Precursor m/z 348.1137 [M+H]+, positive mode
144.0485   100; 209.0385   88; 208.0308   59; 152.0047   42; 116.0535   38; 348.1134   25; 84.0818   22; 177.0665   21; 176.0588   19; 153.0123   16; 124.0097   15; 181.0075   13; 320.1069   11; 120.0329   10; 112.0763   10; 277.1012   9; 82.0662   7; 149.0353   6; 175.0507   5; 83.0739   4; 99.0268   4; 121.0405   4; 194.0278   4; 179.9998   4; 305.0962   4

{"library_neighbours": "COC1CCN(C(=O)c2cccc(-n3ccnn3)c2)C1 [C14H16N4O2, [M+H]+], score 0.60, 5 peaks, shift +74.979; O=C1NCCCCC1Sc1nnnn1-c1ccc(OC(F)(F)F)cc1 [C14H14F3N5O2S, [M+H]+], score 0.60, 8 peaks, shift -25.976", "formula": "C15H17N5O3S", "smiles": "C1CCCNC(=O)C1Sc1nnnn1-c1ccc2c(c1)OCCO2", "name": "3-{[1-(2,3-dihydro-1,4-benzodioxin-6-yl)-1H-1,2,3,4-tetrazol-5-yl]sulfanyl}azepan-2-one", "instrument": "Bruker timsTOF Pro 2", "collision_energy": "20/40/60 eV combined"}
